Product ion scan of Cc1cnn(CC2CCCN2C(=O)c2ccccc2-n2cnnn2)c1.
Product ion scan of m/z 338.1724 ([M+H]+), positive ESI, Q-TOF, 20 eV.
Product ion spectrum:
[338.1715[29] (C17H20N7O+) / 310.1658[80] / 228.1138[1000] (C13H14N3O+) / 166.1345[137] (C9H16N3+) / 145.0401[170] (C8H5N2O+) / 84.0808[77] (C5H10N+)]
